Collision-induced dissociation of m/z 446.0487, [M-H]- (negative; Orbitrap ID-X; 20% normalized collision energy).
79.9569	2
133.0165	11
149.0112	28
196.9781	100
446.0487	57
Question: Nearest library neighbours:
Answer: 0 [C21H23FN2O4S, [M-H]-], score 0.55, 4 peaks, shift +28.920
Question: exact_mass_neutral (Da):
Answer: 447.0559
Question: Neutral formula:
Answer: C19H17N3O6S2
Question: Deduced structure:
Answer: c1(OC)ccc(CN(c2nccs2)S(=O)(=O)c2ccc3[nH]c(=O)oc3c2)c(OC)c1
Question: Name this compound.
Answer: N-(2,4-Dimethoxybenzyl)-2-oxo-N-(thiazol-2-yl)-2,3-dihydrobenzo[d]oxazole-6-sulfonamide
